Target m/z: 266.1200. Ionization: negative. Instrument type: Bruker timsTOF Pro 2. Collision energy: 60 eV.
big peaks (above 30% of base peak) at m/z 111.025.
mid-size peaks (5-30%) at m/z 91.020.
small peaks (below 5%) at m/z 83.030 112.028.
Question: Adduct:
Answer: [M-H]-
Question: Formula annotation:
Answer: C14H18FNO3
Question: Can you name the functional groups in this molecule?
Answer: carboxylic acid; tertiary amine; benzene ring; pyrrolidine; aryl fluoride
Question: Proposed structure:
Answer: O=C(O)C1CCCN1CCCOc1ccc(F)cc1
